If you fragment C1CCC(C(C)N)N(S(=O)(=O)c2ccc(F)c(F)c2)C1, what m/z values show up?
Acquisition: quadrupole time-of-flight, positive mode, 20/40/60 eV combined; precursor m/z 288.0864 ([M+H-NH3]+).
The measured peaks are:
# mz | Height
80.023 | 59
113.021 | 1000
134.062 | 557
143.004 | 686
175.006 | 753
246.039 | 540
261.977 | 59
